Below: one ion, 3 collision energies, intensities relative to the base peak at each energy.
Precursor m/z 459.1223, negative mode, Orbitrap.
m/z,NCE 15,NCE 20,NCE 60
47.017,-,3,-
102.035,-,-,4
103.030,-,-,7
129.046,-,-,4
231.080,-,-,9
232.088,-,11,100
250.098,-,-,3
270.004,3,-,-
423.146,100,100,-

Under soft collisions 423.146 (C25H19N4O3-) leads; under hard collisions 232.088 (C15H10N3-) leads.
ADDUCT: [M+Cl]-
FRAGMENTS: 423.146 C25H19N4O3-, 232.088 C15H10N3-
FORMULA: C25H20N4O3
SMILES: CCOC(=O)c1cccc(NC(=O)c2cnc(-c3ccccc3)nc2-c2ccncc2)c1
NAME: ETHYL 3-[2-PHENYL-4-(PYRIDIN-4-YL)PYRIMIDINE-5-AMIDO]BENZOATE
